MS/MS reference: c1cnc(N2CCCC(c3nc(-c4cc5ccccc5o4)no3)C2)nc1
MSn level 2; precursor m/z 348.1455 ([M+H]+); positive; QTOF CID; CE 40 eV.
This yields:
Abundant, > 30 % | 134.0722 [C7H8N3+] / 162.1033 [C9H12N3+]
Less abundant, 5–30 % | 97.0401 [C4H5N2O+] / 108.0564 [C5H6N3+] / 122.0721 [C6H8N3+] / 172.0881 / 190.0984
